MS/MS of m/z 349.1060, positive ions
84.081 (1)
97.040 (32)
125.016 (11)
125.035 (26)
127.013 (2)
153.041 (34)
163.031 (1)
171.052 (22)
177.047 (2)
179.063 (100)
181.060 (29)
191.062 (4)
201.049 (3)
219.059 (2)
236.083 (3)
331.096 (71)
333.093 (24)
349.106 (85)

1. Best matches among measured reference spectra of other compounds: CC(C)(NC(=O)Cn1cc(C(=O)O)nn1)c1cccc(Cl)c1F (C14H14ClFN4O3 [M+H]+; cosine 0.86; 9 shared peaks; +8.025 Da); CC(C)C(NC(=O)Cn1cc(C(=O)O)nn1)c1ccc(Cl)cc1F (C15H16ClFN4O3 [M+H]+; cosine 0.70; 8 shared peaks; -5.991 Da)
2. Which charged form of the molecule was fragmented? [M+H]+
3. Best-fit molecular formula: C16H17ClN4O3
4. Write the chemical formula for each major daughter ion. 331.096 C16H16ClN4O2+, 179.063 C11H12Cl+, 171.052 C5H7N4O3+, 153.041 C5H5N4O2+, 125.016 C7H6Cl+
5. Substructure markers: 125.016 = chlorobenzyl
6. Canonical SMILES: O=C(Cn1cc(C(=O)O)nn1)NC1(c2cccc(Cl)c2)CCCC1
7. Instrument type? Bruker timsTOF Pro 2
8. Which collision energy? 20 eV
9. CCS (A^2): 183.0
